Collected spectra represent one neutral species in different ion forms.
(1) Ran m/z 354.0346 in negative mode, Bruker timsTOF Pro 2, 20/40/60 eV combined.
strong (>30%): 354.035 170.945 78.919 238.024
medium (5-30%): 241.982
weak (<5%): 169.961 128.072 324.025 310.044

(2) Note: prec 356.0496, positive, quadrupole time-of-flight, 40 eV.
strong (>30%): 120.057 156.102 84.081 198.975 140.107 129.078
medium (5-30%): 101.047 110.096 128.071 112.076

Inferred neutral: 355.0419 from 354.0346 as [M-H]-; 355.0423 from 356.0496 as [M+H]+
Q: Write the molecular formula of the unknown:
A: C15H18BrNO4
Q: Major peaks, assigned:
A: from the [M-H]- precursor, 241.982 C9H9BrNO2-; 238.024 C11H13BrN-; 170.945 C6H4BrO-; 128.072 C6H10NO2-; 78.919 Br-
Q: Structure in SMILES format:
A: CC(Oc1cccc(Br)c1)C(=O)N1CCC(C)(C(=O)O)C1
